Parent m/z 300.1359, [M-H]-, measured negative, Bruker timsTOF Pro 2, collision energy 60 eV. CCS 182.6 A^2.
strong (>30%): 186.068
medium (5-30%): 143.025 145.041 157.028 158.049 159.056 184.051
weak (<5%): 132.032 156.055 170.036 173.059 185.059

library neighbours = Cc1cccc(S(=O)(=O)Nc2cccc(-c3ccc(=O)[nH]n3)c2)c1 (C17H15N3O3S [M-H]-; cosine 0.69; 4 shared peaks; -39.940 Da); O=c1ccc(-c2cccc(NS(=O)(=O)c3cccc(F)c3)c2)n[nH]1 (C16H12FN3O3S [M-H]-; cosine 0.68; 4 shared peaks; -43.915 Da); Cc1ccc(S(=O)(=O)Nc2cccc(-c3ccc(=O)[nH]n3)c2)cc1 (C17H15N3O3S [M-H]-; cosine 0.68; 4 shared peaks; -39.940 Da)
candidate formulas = C16H19N3O3 (+1.8 ppm), C14H21F2N3S (+2.5 ppm), C13H23ClF3NO (+3.8 ppm); 31 CHNOPSFCl formulas within 10 ppm
formula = C16H19N3O3
rdbe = 9
groups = carboxylic acid, methoxy, benzene ring, pyrrolidine
smiles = COc1ccc2nc(N3CC(C)C(C(=O)O)C3)c(C)nc2c1
